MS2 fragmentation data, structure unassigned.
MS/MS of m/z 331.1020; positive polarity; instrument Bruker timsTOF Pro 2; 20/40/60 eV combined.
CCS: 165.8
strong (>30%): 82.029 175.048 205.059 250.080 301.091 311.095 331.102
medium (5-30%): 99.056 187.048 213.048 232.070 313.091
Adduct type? [M+H]+
Assigned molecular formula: C13H13F3N4O3
Putative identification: N-[(1,3-oxazol-4-yl)methyl]-2-[3-(trifluoromethyl)-1H,4H,6H,7H-pyrano[4,3-c]pyrazol-1-yl]acetamide
Identify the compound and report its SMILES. O=C(Cn1nc(C(F)(F)F)c2c1CCOC2)NCc1cocn1
